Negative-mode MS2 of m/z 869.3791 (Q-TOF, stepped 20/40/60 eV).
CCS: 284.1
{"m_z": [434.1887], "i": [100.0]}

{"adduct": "[2M-H]-", "formula": "C20H29N5O4S"}
